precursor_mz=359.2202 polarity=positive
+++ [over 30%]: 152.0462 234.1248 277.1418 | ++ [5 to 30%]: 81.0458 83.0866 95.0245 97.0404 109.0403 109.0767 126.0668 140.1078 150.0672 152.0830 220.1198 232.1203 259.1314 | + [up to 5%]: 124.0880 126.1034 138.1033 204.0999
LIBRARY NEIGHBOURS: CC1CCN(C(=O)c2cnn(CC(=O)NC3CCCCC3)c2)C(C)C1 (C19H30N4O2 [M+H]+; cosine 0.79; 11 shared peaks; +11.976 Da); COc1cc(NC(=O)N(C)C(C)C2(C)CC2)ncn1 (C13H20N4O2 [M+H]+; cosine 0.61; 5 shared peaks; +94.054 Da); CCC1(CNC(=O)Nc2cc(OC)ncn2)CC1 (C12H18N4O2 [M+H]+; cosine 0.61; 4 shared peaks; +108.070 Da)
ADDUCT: [M+H]+
CANDIDATE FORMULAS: C18H26N6O2 (+3.3 ppm), C13H32FN4O4P (-4.5 ppm), C15H27F5N4 (-7.4 ppm), C11H31N6O5P (+10.0 ppm); 41 CHNOPSFCl formulas within 10 ppm
FORMULA: C18H26N6O2
FRAGMENTS: 277.1418 C12H17N6O2+; 234.1248 C12H16N3O2+; 232.1203 C11H14N5O+; 152.0462 C6H6N3O2+; 150.0672 C7H8N3O+; 126.0668 C5H8N3O+; 95.0245 C4H3N2O+; 81.0458 C4H5N2+
SMILES: CCc1nn(C)cc1NC(=O)c1cnn(CC(=O)NC2CCCCC2)c1
INSTRUMENT: Bruker timsTOF Pro 2
COLLISION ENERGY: 40 eV
CCS: 206.4
